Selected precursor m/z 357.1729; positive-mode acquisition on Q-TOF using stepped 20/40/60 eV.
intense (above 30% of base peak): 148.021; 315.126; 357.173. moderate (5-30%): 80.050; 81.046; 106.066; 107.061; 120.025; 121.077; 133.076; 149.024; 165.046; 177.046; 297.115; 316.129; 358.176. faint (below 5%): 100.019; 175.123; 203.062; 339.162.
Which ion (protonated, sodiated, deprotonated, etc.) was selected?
[M+H]+
Molecular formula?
C19H21FN4O2
State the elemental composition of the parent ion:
C19H22FN4O2+
Assign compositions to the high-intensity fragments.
315.126 C16H16FN4O2+; 148.021 C8H3FNO+; 133.076 C8H9N2+
What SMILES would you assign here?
CC(C)n1cc(C2CN(C(=O)c3cccc(F)c3C#N)CC2CO)cn1
